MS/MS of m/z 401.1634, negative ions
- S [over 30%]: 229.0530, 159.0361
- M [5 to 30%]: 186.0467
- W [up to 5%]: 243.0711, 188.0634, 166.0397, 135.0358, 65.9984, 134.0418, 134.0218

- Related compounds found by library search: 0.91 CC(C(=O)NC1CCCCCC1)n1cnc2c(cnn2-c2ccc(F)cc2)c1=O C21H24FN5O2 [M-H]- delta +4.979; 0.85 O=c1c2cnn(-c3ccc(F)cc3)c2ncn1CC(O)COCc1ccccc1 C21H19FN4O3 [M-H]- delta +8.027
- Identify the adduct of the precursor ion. [M+HCOO]-
- Candidate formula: C19H21FN4O2
- What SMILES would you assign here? CC1CCC(O)(Cn2cnc3c(cnn3-c3ccc(F)cc3)c2=O)CC1
- Which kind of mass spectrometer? Bruker timsTOF Pro 2
- CE: 60 eV
- Collision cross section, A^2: 199.3
